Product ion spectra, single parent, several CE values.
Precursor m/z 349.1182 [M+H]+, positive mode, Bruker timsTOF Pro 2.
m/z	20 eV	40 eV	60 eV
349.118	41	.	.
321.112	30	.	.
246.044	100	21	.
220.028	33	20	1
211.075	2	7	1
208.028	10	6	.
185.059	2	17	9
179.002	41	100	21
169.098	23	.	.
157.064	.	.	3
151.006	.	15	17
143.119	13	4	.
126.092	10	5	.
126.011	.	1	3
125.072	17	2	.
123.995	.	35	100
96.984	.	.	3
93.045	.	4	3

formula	C15H17ClN6O2
smiles	CN1CCOC2CN(C(=O)c3cc(Cl)ccc3-n3cnnn3)CC21
